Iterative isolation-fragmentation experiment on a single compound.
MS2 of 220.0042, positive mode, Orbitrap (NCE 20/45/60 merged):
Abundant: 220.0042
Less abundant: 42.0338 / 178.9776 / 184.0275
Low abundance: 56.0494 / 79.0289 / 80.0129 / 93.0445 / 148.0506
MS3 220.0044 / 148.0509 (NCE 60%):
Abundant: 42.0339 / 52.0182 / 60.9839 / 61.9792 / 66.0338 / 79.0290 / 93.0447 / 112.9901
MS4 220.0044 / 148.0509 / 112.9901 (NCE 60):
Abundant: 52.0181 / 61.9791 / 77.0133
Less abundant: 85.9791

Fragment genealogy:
C7H8Cl2N3O+, minus Cl2H2 gives C7H6N3O+
adduct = [M+H]+
formula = C7H7Cl2N3O
smiles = CN1CCOc2c(Cl)nnc(Cl)c21
name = 5,8-DICHLORO-3,4-DIHYDRO-4-METHYL-2H-PYRIDAZINO[4,5-B][1,4]OXAZINE
